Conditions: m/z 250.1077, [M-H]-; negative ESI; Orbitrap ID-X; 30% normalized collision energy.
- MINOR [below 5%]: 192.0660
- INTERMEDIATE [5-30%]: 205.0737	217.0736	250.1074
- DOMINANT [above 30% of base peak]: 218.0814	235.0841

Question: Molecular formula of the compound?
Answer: C13H17NO4
Question: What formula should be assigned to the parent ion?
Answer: C13H16NO4-
Question: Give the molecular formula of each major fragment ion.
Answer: 235.0841 C12H13NO4-, 218.0814 C12H12NO3-, 217.0736 C12H11NO3-
Question: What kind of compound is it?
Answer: Benzenoids > Benzene and substituted derivatives > Benzoic acids and derivatives
Question: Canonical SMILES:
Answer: C=CCc1cc(OC)c(O)c(C(=O)NCCO)c1
Question: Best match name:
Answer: Alibendol
